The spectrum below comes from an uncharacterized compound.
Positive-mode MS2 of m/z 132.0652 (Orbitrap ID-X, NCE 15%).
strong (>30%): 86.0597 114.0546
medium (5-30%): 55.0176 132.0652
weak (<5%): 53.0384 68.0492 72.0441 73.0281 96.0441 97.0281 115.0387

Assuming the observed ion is [M+H]+, M is 132.0652 - 1.0073 = 131.0579 Da.
Tolerance 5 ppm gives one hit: C5H9NO3, mass error -2.4 ppm, RDBE 2.
Interpreting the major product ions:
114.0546 C5H8NO2+, loss of water (H2O)
96.0441 C5H6NO+, loss of two waters (H4O2)
86.0597 C4H8NO+, loss of formic acid (or H2O + CO) (CH2O2)
68.0492 C4H6N+, loss of CH4O3
55.0176 C3H3O+, loss of C2H7NO2
Which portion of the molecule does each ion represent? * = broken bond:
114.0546 *C(=O)CCC(=O)CN
86.0597 *CCC(=O)CN
Which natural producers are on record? Phaseolus vulgaris, Homo sapiens and 1 more
Structure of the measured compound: 5-Aminolevulinic acid, C5H9NO3, O=C(O)CCC(=O)CN.
